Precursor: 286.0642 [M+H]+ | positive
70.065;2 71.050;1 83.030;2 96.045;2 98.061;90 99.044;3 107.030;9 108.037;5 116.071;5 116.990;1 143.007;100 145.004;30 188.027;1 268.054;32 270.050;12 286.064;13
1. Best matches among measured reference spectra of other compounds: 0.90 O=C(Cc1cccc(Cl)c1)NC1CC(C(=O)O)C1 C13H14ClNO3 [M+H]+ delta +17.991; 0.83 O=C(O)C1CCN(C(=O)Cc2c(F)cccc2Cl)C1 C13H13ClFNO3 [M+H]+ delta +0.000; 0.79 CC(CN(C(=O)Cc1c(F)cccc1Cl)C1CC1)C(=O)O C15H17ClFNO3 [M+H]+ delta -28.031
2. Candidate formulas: C13H13ClFNO3 (+0.4 ppm), C11H15ClF3NS (+1.2 ppm), C11H9F6NO (-6.7 ppm), C10H11N3O7 (-9.7 ppm); 42 CHNOPSFCl formulas within 10 ppm
3. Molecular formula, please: C13H13ClFNO3
4. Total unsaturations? 7
5. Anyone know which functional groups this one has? carboxylic acid, amide, benzene ring, aryl fluoride, aryl chloride
6. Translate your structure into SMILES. O=C(Cc1ccc(F)cc1Cl)NC1CC(C(=O)O)C1
7. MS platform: Bruker timsTOF Pro 2
8. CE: 20/40/60 eV combined
9. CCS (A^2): 159.9
